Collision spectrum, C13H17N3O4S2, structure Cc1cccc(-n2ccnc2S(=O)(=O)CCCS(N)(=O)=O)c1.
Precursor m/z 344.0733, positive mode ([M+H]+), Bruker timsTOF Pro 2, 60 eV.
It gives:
S, 30-100% at m/z 117.058; 118.065; 159.092 [C10H11N2+]; 146.061; 91.055 [C7H7+]; 130.066.
M, 5-30% at m/z 131.073; 173.072; 142.054; 132.081; 171.093; 119.073; 162.026 [C8H6N2S+]; 105.071; 157.077 [C10H9N2+]; 177.049 [C9H9N2S+].
